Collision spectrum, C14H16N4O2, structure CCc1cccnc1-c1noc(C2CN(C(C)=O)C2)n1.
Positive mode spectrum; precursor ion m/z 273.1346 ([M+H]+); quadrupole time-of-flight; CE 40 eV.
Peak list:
high [>30%]: 131.0612	148.0877. mid [5-30%]: 104.0501	106.0658	133.0643. low [<5%]: 133.0771	160.0877	202.0982.
